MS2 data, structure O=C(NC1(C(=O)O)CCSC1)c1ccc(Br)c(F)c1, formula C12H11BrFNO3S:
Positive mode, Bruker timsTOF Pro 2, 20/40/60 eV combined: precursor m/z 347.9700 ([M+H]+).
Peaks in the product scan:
{"peak_list": [[85.0113, 3], [94.0222, 6, "C6H3F+"], [102.0380, 12, "C4H8NS+"], [172.9406, 42, "C6H3BrF+"], [200.9367, 100], [301.9654, 15, "C11H10BrFNOS+"]]}
Ion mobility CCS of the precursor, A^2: 164.2
